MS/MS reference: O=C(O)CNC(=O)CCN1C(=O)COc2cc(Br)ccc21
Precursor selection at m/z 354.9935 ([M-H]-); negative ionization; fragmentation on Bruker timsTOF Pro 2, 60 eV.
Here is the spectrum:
|Peak m/z|Rel. Int.|
|---:|---:|
|78.919|100|
|197.957|47|
|225.950|11|
|128.036|6|
CCS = 175.4
